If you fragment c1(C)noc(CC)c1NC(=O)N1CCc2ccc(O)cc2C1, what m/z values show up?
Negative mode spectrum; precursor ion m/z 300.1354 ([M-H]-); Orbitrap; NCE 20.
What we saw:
m/z 112.0399,30|138.0667,69|146.0604,59|148.0762,68|152.0584,23|174.0559,9|201.0664,24|300.1353,100
